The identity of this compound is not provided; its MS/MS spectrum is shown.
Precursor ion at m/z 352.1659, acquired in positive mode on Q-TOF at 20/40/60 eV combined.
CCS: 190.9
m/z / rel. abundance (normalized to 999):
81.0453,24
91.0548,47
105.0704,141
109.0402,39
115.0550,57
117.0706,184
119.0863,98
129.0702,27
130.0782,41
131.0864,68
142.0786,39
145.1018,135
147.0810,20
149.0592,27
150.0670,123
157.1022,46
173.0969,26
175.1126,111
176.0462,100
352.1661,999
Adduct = [M+H]+
Formula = C20H21N3O3
Smiles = Cc1ccc(C2(C(=O)Nc3cnc4onc(C)c4c3)CCOCC2)cc1
